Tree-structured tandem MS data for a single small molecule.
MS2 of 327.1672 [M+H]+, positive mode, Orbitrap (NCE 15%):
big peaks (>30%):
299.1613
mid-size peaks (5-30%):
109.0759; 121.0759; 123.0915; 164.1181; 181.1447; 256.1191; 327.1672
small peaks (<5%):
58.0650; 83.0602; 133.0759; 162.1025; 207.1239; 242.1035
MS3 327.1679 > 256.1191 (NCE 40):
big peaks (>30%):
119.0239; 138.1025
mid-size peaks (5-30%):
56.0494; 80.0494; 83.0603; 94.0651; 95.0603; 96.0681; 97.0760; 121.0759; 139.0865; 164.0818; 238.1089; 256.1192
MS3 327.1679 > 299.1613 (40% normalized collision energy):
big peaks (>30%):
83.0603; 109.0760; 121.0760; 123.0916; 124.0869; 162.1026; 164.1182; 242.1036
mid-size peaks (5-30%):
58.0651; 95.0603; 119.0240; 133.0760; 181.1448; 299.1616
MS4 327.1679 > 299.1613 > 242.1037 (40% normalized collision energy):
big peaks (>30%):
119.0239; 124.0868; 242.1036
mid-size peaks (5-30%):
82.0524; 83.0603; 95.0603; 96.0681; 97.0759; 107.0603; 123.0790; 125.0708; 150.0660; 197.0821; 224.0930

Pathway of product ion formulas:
C15H19N8O+ -(N2)-> C15H19N6O+ -(C3H7N)-> C12H12N5O+
1. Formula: C15H18N8O
2. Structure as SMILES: CN1CC(NC(=O)c2ccn3nnnc3c2)C(c2cncn2C)C1
